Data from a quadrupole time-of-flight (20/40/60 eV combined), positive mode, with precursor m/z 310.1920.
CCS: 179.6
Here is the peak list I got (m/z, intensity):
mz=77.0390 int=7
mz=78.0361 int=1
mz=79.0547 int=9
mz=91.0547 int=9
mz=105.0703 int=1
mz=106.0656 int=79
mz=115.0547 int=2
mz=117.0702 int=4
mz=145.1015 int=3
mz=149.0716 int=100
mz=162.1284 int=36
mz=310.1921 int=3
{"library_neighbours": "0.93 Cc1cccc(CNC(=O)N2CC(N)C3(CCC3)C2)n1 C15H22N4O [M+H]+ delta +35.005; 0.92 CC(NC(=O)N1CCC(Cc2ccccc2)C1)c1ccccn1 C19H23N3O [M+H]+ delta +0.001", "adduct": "[M+H]+", "candidate_formulas": "C19H23N3O (+2.0 ppm), C17H28NO2P (-3.4 ppm), C13H25F2N3O3 (-5.4 ppm), C14H23F4N3 (+6.2 ppm); 16 CHNOPSFCl formulas within 10 ppm", "formula": "C19H23N3O", "smiles": "Cc1cccnc1CNC(=O)N1CCC(Cc2ccccc2)C1"}
